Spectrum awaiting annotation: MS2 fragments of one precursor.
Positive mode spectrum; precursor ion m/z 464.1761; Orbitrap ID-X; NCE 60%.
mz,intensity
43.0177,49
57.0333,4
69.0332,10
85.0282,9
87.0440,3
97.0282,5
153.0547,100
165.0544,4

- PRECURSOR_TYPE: [M+NH4]+
- Elemental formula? C19H26O12
- functional_groups: ketone; phenol; alcohol; glycoside; benzene ring
- Which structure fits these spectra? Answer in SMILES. OC1C(O)COC(Oc2ccc(C(C)=O)cc2O)C1OC1(CO)OC(CO)C(O)C1O
